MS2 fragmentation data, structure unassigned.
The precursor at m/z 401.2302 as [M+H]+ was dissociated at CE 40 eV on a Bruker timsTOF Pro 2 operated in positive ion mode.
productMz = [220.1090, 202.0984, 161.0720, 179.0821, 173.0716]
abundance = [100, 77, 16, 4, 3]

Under [M+H]+, neutral M equals 401.2302 - 1.0073 = 400.2229 Da.
Exam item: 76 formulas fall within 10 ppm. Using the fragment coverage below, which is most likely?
C17H29FN6O4 -1.3 ppm, 100%
C20H28N6O3 +1.6 ppm, 100%
C18H33N4O4P -2.5 ppm, 99%
C19H33ClN4O3 -3.0 ppm, 99%
C14H29N10O2P +4.2 ppm, 100%
Coverage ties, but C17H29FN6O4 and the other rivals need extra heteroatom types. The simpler C20H28N6O3 is right (+1.6 ppm; RDBE 10).
Explaining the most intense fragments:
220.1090 C11H14N3O2+, loss of C9H15N3O
202.0984 C11H12N3O+, loss of C9H17N3O2
179.0821 C9H11N2O2+, loss of C11H18N4O
161.0720 C9H9N2O+, loss of C11H20N4O2
Assigned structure CC(=O)NCC1CCn2ncc(C(=O)NC(c3nc(C4CC4)no3)C(C)C)c2C1; molecular formula C20H28N6O3.
